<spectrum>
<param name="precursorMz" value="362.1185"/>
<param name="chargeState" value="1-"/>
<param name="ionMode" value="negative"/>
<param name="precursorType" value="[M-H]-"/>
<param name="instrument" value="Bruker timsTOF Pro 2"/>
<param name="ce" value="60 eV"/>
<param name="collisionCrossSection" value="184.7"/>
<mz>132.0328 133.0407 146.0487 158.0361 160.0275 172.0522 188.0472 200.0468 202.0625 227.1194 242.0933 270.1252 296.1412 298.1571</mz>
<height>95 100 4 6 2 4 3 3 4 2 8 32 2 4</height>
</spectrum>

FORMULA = C17H21N3O4S
SMILES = O=C(c1ccc2[nH]c(=O)[nH]c2c1)N1CCS(=O)(=O)C2(CCCCC2)C1
